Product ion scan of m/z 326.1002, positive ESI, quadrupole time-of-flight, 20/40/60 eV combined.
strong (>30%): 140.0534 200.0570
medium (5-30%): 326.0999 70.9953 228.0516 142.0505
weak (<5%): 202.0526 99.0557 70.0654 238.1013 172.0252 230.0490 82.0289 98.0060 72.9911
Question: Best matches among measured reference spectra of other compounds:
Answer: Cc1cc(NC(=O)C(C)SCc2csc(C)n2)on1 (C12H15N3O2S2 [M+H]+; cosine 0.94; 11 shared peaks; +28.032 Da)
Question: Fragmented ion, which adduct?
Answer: [M+H]+
Question: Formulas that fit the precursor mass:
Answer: C13H15F4NO4 (-2.5 ppm), C14H19N3O2S2 (+3.2 ppm), C19H19NS2 (-9.1 ppm); 63 CHNOPSFCl formulas within 10 ppm
Question: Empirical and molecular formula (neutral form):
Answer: C14H19N3O2S2
Question: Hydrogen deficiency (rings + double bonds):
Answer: 7
Question: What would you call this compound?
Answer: N-(3-methyl-1,2-oxazol-5-yl)-2-({[2-(propan-2-yl)-1,3-thiazol-4-yl]methyl}sulfanyl)propanamide
Question: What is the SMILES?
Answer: Cc1cc(NC(=O)C(C)SCc2csc(C(C)C)n2)on1
